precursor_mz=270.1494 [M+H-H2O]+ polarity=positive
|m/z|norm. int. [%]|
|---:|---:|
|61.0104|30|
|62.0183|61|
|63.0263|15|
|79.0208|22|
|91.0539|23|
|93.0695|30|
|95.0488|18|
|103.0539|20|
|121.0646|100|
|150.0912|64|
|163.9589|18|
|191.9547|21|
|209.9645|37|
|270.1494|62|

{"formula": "C17H21NO3", "fragments": "150.0912 C9H12NO+, 121.0646 C8H9O+, 103.0539 C8H7+, 93.0695 C7H9+, 91.0539 C7H7+", "smiles": "CC(NCCc1ccc(O)cc1)C(O)c1ccc(O)cc1", "name": "ritodrine", "instrument": "Orbitrap ID-X", "collision_energy": "NCE 20/30/60 merged"}
